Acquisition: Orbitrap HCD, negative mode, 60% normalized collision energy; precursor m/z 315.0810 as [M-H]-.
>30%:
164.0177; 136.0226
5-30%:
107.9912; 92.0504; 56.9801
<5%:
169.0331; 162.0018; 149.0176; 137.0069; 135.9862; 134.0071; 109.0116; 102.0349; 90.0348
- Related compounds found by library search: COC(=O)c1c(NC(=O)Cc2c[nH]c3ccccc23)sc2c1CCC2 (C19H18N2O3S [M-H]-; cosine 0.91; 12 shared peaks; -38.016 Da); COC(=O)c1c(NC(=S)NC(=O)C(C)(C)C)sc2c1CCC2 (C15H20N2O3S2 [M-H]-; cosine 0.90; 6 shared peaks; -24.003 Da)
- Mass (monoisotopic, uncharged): 316.0882
- Formula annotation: C16H16N2O3S
- What's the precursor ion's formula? C16H15N2O3S-
- Key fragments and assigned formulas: 164.0177 C8H6NOS-, 136.0226 C7H6NS-, 92.0504 C6H6N-
- Structure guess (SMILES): COC(=O)c1c(NC(=O)Nc2ccccc2)sc2c1CCC2
